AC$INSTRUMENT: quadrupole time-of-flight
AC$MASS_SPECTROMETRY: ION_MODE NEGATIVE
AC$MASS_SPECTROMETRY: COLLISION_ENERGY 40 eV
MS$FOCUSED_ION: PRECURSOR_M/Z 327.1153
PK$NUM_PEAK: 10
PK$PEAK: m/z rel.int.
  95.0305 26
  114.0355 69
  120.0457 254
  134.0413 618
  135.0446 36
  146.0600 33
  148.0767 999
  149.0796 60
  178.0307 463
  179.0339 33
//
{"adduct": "[M-H]-", "formula": "C18H17FN2O3", "rdbe": "11", "smiles": "O=C(NCC(=O)N1CCCc2cccc(O)c21)c1cccc(F)c1"}
